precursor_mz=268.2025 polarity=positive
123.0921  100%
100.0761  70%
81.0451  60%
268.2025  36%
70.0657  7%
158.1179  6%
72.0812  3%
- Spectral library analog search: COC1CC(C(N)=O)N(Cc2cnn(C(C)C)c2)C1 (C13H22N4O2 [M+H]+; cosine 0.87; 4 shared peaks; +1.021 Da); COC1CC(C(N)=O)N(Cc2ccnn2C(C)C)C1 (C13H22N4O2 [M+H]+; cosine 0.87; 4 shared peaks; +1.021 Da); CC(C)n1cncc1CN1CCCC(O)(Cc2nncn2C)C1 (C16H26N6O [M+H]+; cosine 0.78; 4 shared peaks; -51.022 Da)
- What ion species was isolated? [M+H]+
- Determine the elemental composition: C14H25N3O2
- Rings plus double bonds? 4
- What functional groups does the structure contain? methoxy, tertiary amine, morpholine, imidazole
- Annotated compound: 3-(2-methoxyethyl)-4-{[1-(propan-2-yl)-1H-imidazol-2-yl]methyl}morpholine
- Translate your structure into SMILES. COCCC1COCCN1Cc1nccn1C(C)C
- MS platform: Bruker timsTOF Pro 2
- Which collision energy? 20/40/60 eV combined
- CCS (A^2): 161.2
